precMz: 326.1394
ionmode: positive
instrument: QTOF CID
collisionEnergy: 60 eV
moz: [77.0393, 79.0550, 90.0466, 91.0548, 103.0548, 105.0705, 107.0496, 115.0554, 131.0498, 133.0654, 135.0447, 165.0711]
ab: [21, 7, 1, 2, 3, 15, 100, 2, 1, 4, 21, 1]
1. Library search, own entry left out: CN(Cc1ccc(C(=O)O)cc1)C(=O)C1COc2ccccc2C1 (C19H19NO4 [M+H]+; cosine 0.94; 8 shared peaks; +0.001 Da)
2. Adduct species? [M+H]+
3. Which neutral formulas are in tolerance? C12H16F5N5 (-1.4 ppm), C20H15N5 (-1.9 ppm), C19H19NO4 (+2.2 ppm), C12H24NO7P (+9.5 ppm); 44 CHNOPSFCl formulas within 10 ppm
4. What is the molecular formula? C19H19NO4
5. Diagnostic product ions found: 91.0548 = benzyl/tropylium, 77.0393 = phenyl
6. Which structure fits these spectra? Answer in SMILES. C1CC(C(=O)N(C)Cc2ccc(C(=O)O)cc2)c2ccccc2O1
